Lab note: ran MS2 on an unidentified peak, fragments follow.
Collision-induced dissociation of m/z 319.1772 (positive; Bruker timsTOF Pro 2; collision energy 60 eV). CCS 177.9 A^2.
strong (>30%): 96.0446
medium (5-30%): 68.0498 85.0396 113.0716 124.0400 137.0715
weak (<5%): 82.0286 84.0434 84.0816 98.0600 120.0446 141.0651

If [M+H]+ is correct, the neutral compound is 319.1772 - 1.0073 = 318.1699 Da.
Candidates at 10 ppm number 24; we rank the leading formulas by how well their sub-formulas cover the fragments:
C9H22N10OS +0.1 ppm, 100%
C16H22N4O3 +2.3 ppm, 100%
C10H23N8O2P +5.5 ppm, 100%
Parsimony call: C16H22N4O3 (+2.3 ppm, RDBE 8) beats C9H22N10OS, which covers the fragments equally but needs more heteroatom kinds.
Key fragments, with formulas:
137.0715 C7H9N2O+, loss of C9H14N2O2
124.0400 C6H6NO2+, loss of C10H17N3O
113.0716 C5H9N2O+, loss of C11H14N2O2
96.0446 C5H6NO+, loss of C11H17N3O2
85.0396 C3H5N2O+, loss of C13H18N2O2
84.0816 C5H10N+, loss of C11H13N3O3
68.0498 C4H6N+, loss of C12H17N3O3
Taken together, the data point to C(C)n1cc(OC2CCCC2NC(=O)c2oc(C)nc2C)cn1 (C16H22N4O3).
